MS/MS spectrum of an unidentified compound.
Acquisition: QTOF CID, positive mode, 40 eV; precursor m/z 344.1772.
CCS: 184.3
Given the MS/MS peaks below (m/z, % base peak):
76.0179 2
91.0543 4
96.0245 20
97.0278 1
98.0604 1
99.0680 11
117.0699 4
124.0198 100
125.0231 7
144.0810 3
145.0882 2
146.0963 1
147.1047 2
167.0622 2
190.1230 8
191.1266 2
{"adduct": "[M+H]+", "neutral_mass": "343.1696", "precursor_ion": "C19H23FN3O2+", "fragments": "124.0198 C6H3FNO+; 99.0680 C5H9NO+; 96.0245 C5H3FN+", "diagnostic_ions": "91.0543 = benzyl/tropylium", "formula": "C19H22FN3O2", "rdbe": "10", "groups": "amide; tertiary amine; benzene ring; pyridine; morpholine; aryl fluoride", "name": "5-fluoro-N-methyl-N-{[(2S,3S)-4-methyl-3-phenylmorpholin-2-yl]methyl}pyridine-3-carboxamide", "smiles": "CN(CC1OCCN(C)C1c1ccccc1)C(=O)c1cncc(F)c1"}
